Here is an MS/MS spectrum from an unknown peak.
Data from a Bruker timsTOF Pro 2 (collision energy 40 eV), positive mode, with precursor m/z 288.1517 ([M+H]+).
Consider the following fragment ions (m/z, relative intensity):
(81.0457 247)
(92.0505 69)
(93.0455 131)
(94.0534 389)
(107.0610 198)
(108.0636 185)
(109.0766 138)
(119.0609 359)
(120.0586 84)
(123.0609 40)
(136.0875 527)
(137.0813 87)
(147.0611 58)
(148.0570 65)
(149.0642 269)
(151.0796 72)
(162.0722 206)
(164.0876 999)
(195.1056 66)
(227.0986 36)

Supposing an [M+H]+ ion, M works out to 288.1517 - 1.0073 = 287.1444 Da.
The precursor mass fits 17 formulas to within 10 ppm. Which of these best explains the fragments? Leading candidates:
C13H19F2N3O2 -0.4 ppm, 86%
C16H18FN3O +3.6 ppm, 92%
C13H22FN3OS -8.1 ppm, 83%
C9H15F2N9 +9.0 ppm, 84%
Consensus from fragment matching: C16H18FN3O (+3.6 ppm error, RDBE 9).
So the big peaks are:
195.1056 C11H14FNO+, loss of C5H5N2
164.0876 C10H11FN+, loss of C6H8N2O
162.0722 C10H9FN+, loss of C6H10N2O
151.0796 C9H10FN+, loss of C7H9N2O
149.0642 C9H8FN+, loss of C7H11N2O
148.0570 C9H7FN+, loss of C7H12N2O
147.0611 C10H8F+, loss of C6H11N3O
136.0875 C7H10N3+, loss of C9H9FO
119.0609 C7H7N2+, loss of C9H12FNO
So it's Cc1cc(C2CN(Cc3ncccn3)CCO2)ccc1F, which fits C16H18FN3O.
Isomeric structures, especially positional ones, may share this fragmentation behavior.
